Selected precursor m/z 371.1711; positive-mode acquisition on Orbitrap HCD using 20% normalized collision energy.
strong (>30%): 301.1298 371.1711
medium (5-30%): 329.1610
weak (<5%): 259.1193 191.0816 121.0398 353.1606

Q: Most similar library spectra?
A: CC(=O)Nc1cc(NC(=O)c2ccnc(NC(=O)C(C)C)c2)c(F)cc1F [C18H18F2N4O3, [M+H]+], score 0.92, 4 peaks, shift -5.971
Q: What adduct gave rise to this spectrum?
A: [M+H]+
Q: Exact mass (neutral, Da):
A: 370.1641
Q: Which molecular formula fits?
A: C19H22N4O4
Q: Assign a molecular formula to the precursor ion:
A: C19H23N4O4+
Q: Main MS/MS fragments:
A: 329.1610 C17H21N4O3+, 301.1298 C15H17N4O3+, 259.1193 C13H15N4O2+
Q: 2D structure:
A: C(C)(=O)Nc1ccc(OC)c(NC(=O)c2ccnc(NC(=O)C(C)C)c2)c1
